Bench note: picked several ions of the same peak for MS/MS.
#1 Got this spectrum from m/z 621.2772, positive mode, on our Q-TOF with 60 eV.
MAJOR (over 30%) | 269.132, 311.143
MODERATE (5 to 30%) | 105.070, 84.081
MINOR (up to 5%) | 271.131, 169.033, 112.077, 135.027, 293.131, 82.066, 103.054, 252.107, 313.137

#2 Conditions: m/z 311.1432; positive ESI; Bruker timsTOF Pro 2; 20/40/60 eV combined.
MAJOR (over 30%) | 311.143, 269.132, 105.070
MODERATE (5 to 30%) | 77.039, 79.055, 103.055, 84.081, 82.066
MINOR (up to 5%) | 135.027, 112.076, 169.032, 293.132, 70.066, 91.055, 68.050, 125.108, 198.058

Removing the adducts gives 310.1350 from 621.2772 as [2M+H]+, 310.1359 from 311.1432 as [M+H]+.
formula: C15H22N2O3S
fragments: from the [M+H]+ precursor, 269.132 C13H21N2O2S+, 105.070 C8H9+, 103.055 C8H7+, 79.055 C6H7+, 77.039 C6H5+
smiles: CCc1ccccc1S(=O)(=O)NCC1CCN(C(C)=O)C1
name: N-[(1-acetylpyrrolidin-3-yl)methyl]-2-ethylbenzene-1-sulfonamide
